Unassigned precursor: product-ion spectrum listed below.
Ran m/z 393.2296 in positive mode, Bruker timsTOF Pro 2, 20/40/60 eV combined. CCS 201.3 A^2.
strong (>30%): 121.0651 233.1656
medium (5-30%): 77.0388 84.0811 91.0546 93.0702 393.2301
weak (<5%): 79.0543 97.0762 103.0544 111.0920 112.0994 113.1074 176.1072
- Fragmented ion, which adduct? [M+H]+
- Top-ranked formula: C23H28N4O2
- What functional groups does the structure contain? alcohol; tertiary amine; benzene ring; piperazine
- Assigned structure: Cc1ccc(-c2noc(C(C)N3CCN(Cc4ccc(CO)cc4)CC3)n2)cc1
